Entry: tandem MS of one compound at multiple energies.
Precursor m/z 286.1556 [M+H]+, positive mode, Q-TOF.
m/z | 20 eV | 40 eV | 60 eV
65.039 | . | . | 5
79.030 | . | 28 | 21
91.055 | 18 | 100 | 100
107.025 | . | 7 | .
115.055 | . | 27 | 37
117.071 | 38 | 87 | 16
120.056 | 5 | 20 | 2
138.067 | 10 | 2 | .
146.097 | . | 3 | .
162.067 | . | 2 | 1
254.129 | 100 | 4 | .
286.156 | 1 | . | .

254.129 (C15H16N3O+) dominates at low energy and 91.055 (C7H7+) at high energy.
Annotate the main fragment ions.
254.129 C15H16N3O+; 138.067 C6H8N3O+; 120.056 C6H6N3+; 117.071 C9H9+; 115.055 C9H7+; 91.055 C7H7+; 79.030 C4H3N2+
Formula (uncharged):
C16H19N3O2
SMILES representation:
COCC(Cc1ccccc1)N(C)C(=O)c1cnccn1
